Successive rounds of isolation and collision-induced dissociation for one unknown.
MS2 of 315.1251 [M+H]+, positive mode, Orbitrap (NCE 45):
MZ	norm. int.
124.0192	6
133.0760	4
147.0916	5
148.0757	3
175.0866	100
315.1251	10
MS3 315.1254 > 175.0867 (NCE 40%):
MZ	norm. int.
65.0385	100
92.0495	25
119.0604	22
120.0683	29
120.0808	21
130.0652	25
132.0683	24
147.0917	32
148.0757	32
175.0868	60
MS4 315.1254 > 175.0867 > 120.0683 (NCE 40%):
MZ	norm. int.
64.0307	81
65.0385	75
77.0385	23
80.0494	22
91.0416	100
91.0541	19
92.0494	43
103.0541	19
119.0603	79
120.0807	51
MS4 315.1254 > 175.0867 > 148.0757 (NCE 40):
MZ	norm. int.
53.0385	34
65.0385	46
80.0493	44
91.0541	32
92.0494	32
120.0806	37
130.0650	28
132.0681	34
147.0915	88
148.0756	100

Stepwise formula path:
C16H16FN4O2+ -(C6H5FN2O)-> C10H11N2O+ -(C3H3O)-> C7H8N2+
C16H16FN4O2+ -(C6H5FN2O)-> C10H11N2O+ -(CHN)-> C9H10NO+
- Best-fit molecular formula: C16H15FN4O2
- What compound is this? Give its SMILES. C1(=O)CCCN1c1cncc(CNC(=O)c2cncc(F)c2)c1
